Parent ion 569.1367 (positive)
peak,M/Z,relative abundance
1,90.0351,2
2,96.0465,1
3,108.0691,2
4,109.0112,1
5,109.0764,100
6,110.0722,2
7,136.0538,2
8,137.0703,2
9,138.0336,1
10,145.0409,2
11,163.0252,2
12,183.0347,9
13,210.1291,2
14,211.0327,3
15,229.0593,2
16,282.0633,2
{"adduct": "[2M+Na]+", "formula": "C11H10F3N3O2", "smiles": "c1(-c2ccccc2OC(F)(F)F)noc(C(C)N)n1", "instrument": "Bruker timsTOF Pro 2", "collision_energy": "60 eV", "ccs": "212.2"}
